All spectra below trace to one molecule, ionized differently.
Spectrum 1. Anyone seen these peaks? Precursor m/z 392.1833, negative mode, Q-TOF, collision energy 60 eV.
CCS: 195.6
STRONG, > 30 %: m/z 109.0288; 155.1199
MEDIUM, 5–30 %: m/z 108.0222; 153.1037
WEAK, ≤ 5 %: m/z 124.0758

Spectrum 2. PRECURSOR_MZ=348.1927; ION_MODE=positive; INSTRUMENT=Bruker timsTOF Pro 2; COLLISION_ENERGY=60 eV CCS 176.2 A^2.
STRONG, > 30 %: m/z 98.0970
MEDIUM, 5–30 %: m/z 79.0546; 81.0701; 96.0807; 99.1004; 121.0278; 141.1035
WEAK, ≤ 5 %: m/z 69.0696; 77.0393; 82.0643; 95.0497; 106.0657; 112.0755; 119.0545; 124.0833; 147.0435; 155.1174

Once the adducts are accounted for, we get 347.1851 from 392.1833 as [M+HCOO]-, 347.1854 from 348.1927 as [M+H]+.
1. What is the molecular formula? C18H25N3O4
2. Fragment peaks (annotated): from the [M+HCOO]- precursor, 155.1199 C8H15N2O-, 153.1037 C8H13N2O-, 109.0288 C6H5O2-
3. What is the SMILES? CC(=O)NCC1CCN(C(=O)NCC2COc3ccccc3O2)CC1
